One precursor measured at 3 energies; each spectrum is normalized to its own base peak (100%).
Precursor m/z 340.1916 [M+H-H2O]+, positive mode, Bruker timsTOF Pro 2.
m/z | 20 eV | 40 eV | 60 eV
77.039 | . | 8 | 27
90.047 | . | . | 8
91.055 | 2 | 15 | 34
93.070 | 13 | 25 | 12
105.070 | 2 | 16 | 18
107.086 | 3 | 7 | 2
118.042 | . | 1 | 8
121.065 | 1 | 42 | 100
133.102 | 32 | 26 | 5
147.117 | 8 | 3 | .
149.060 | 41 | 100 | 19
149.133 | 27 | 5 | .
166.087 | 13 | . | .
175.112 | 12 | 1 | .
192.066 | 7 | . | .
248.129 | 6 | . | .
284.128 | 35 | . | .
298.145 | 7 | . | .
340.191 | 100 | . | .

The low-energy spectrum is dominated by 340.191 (C21H26NO3+), the high-energy spectrum by 121.065 (C8H9O+).
Formula: C21H27NO4
Smiles: COC(=O)c1ccc(CNC(=O)CC23CC4CC(CC(O)(C4)C2)C3)cc1
Name: methyl 4-{[2-(3-hydroxyadamantan-1-yl)acetamido]methyl}benzoate
